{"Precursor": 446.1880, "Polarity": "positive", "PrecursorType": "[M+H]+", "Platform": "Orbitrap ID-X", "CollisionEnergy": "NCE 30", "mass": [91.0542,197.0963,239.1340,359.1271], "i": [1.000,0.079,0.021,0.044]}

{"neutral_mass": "445.1802", "formula": "C26H24FN3O3", "fragments": "197.0963 C14H13O+; 91.0542 C7H7+", "groups": "carboxylic acid; tertiary amine; benzene ring; imidazole; aryl fluoride", "smiles": "O=C(O)c1cnc(CN(Cc2ccc(F)cc2)Cc2ccc(OCc3ccccc3)cc2)[nH]1"}
